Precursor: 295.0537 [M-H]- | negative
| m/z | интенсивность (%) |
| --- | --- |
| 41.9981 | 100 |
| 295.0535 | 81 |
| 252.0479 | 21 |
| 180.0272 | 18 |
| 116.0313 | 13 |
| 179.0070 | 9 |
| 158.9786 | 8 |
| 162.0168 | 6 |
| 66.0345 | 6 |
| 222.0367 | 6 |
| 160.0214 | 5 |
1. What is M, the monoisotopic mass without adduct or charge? 296.0620
2. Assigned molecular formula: C10H11F3N2O5
3. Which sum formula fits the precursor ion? C10H10F3N2O5-
4. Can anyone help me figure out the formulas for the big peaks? 252.0479 C9H9F3NO4-; 222.0367 C8H7F3NO3-; 179.0070 C5H2F3N2O2-; 41.9981 CNO-
5. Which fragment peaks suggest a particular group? 41.9981 = cyanate
6. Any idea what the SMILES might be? O=c1[nH]c(=O)n(C2CC(O)C(CO)O2)cc1C(F)(F)F
7. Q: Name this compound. Trifluridine
8. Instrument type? Orbitrap ID-X
9. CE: NCE 20/30/60 merged
